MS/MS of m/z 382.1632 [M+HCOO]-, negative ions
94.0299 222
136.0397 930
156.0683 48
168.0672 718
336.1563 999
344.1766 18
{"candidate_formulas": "C19H22F3NO (-1.0 ppm), C11H24ClF4N5 (-1.9 ppm), C16H23N3O5 (+3.6 ppm), C13H24F5NO3 (-7.8 ppm); 35 CHNOPSFCl formulas within 10 ppm", "formula": "C16H23N3O5", "groups": "ester; lactam; methoxy; urea; furan", "smiles": "COC(=O)c1cc(CNC(=O)NC(C)CN2CCCC2=O)oc1C", "instrument": "Bruker timsTOF Pro 2", "collision_energy": "stepped 20/40/60 eV", "ccs": "194.5"}
